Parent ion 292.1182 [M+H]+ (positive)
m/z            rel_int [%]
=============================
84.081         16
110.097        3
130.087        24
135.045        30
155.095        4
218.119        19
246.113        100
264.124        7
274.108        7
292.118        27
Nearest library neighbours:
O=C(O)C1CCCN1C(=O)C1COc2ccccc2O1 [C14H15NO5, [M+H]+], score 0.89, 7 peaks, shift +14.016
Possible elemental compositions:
C15H17NO5 (+0.9 ppm), C10H17F4NO4 (+5.3 ppm), C14H18N3O2P (-9.4 ppm); 27 CHNOPSFCl formulas within 10 ppm
Best-fit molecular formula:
C15H17NO5
Top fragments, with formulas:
274.108 C15H16NO4+, 264.124 C14H18NO4+, 246.113 C14H16NO3+, 218.119 C13H16NO2+, 155.095 C8H13NO2+, 135.045 C8H7O2+, 130.087 C6H12NO2+, 84.081 C5H10N+
Index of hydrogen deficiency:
8
Give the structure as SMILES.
C(=O)(C1COc2ccccc2O1)N1CCCCC1C(=O)O
MS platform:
Bruker timsTOF Pro 2
Which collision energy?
20 eV
CCS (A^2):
162.3
